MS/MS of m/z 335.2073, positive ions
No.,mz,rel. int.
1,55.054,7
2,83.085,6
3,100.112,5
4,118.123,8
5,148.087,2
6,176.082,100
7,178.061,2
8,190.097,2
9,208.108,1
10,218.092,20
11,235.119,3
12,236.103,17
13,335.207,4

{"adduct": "[M+H]+", "candidate_formulas": "C17H26N4O3 (-1.4 ppm), C16H30O7 (+2.6 ppm), C10H23FN10O2 (+3.2 ppm); 11 CHNOPSFCl formulas within 5 ppm", "formula": "C17H26N4O3", "precursor_ion": "C17H27N4O3+", "smiles": "CCC(C)C(CO)NC(=O)CCc1c(C)nc2cc(=O)[nH]n2c1C", "instrument": "Orbitrap ID-X", "collision_energy": "NCE 45%"}
